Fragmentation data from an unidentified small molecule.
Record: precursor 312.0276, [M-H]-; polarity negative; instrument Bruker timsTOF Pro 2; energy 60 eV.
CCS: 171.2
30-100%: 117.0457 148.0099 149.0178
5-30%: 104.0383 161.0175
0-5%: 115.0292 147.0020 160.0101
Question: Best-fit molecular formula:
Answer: C15H11N3OS2
Question: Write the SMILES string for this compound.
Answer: c1csc(-c2cnc(CSc3nc4ccccc4[nH]3)o2)c1
Question: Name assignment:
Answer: 2-({[5-(thiophen-2-yl)-1,3-oxazol-2-yl]methyl}sulfanyl)-1H-1,3-benzodiazole
